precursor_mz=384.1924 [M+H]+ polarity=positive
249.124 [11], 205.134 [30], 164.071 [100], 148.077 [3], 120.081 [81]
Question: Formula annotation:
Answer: C21H25N3O4
Question: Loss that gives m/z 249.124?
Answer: C8H9NO
Question: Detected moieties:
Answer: amide; tertiary amine; benzene ring
Question: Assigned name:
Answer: 2-({[(2,3-dihydro-1,4-benzodioxin-6-yl)carbamoyl]methyl}(ethyl)amino)-N-methyl-N-phenylacetamide
Question: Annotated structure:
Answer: CCN(CC(=O)Nc1ccc2c(c1)OCCO2)CC(=O)N(C)c1ccccc1
Question: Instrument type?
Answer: Bruker timsTOF Pro 2
Question: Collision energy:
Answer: 40 eV
Question: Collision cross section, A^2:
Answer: 196.9
